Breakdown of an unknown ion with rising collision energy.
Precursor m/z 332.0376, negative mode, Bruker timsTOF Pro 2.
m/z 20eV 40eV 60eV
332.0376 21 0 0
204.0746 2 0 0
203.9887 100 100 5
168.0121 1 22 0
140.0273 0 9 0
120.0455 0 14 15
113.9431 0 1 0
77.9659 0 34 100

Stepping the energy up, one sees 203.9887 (C7H7ClNO2S-) lose its lead to 77.9659 (NO2S-).
ADDUCT: [M-H]-
FRAGMENTS: 203.9887 C7H7ClNO2S-; 168.0121 C7H6NO2S-; 77.9659 NO2S-
FORMULA: C13H16ClNO5S
SMILES: Cc1cccc(Cl)c1S(=O)(=O)NC1(CC(=O)O)CCOC1
